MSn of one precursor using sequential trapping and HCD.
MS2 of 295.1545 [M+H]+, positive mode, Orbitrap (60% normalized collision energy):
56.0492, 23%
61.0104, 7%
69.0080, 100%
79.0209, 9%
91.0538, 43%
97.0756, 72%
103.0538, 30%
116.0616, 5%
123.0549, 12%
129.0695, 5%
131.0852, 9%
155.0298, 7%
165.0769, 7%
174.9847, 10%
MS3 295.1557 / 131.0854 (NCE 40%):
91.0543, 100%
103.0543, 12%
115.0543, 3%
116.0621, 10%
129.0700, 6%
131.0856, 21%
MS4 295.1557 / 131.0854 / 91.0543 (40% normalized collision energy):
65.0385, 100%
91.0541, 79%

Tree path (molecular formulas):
C17H19N4O+, minus C7H8N4O gives C10H11+, minus C3H4 gives C7H7+
- Which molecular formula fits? C17H18N4O
- Give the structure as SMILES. Cc1cnn(C)c1-c1nc(C2(c3ccccc3)CCC2)no1
